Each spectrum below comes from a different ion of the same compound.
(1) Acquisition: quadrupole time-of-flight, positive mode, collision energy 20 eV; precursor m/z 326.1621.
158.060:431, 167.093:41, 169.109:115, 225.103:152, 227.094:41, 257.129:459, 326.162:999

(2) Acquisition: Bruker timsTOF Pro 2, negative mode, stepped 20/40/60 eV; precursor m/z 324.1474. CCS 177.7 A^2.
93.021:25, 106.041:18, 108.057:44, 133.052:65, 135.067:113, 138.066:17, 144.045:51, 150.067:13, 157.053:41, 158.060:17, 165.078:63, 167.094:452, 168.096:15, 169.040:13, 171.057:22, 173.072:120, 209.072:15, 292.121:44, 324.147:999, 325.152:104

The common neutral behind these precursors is 325.1548 from 326.1621 as [M+H]+, 325.1547 from 324.1474 as [M-H]-.
FORMULA	C17H19N5O2
FRAGMENTS	from the [M-H]- precursor, 173.072 C10H9N2O-; 167.094 C7H11N4O-; 165.078 C7H9N4O-; 135.067 C6H7N4-; 133.052 C6H5N4-
SMILES	COC1CC(c2ncn[nH]2)N(Cc2cc3ccccc3[nH]c2=O)C1
